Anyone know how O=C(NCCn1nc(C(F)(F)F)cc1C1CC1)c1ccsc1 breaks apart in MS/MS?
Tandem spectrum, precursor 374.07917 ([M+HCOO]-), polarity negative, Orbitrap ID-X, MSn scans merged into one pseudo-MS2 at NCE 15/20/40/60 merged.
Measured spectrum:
[44.99781 | 27 / 107.03029 | 30 / 127.03651 | 9 / 155.04262 | 5 / 175.04865 | 100 / 328.07353 | 37]
